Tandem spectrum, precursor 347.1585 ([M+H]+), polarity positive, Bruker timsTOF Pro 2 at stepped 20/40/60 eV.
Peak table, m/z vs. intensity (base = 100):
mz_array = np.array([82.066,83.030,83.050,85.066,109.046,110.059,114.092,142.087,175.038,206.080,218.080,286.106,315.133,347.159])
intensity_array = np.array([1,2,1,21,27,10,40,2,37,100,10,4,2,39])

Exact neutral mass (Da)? 346.1504. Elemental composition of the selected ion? C16H22F3N2O3+. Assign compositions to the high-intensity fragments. 206.080 C9H11F3NO+, 175.038 C8H6F3O+, 114.092 C6H12NO+, 110.059 C6H8NO+, 85.066 C5H9O+. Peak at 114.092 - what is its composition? C6H12NO+. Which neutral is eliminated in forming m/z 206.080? C7H11NO2. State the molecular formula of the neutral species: C16H21F3N2O3. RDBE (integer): 6. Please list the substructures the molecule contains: amide; methoxy; secondary amine; benzene ring; piperidine; trifluoromethyl. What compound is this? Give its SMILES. COC1(C(=O)N(C)Cc2ccccc2OC(F)(F)F)CCNCC1.
